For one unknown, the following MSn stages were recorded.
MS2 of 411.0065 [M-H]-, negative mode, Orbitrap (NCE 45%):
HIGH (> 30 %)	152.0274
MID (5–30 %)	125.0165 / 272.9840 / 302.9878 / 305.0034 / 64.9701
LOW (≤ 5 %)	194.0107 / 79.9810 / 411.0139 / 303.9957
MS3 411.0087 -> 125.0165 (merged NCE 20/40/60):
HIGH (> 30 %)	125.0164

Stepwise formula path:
C17H16ClN2O2S3- -(C10H10N2O2S3)-> C7H6Cl-
formula: C17H17ClN2O2S3
smiles: Cc1csc(-c2cc(S(=O)(=O)NCCc3ccc(Cl)cc3)c(C)s2)n1
